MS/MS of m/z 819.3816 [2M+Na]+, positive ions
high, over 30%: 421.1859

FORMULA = C21H26N4O4
INSTRUMENT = Bruker timsTOF Pro 2
COLLISION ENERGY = 40 eV
CCS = 281.5
